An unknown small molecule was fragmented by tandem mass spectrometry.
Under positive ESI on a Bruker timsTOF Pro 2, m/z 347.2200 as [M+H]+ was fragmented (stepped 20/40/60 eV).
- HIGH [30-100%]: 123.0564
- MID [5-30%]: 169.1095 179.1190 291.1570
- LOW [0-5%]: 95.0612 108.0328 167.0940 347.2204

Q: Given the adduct [M+H]+, what is the neutral mass? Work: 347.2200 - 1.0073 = 346.2127 Da.
Mass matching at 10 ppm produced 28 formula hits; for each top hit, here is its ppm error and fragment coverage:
C14H27FN6O3 -0.4 ppm, 100%
C15H31N4O3P -1.9 ppm, 100%
C16H31ClN4O2 -2.4 ppm, 100%
C17H26N6O2 +2.9 ppm, 100%
C12H27ClN10 +5.4 ppm, 89%
Result: C17H26N6O2 (+2.9 ppm, RDBE 8). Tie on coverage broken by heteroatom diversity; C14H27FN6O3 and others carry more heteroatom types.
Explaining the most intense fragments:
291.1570 C13H19N6O2+, loss of butene (C4H8)
179.1190 C10H15N2O+, loss of C7H12N4O
169.1095 C7H13N4O+, loss of C10H14N2O
123.0564 C6H7N2O+, loss of C11H20N4O
95.0612 C5H7N2+, loss of C12H20N4O2
Annotated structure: 5-[1-(1-tert-butyl-5-ethyl-1H-pyrazole-4-carbonyl)piperidin-4-yl]-2,3-dihydro-1H-1,2,4-triazol-3-one (C17H26N6O2), CCc1c(C(=O)N2CCC(c3nc(=O)[nH][nH]3)CC2)cnn1C(C)(C)C
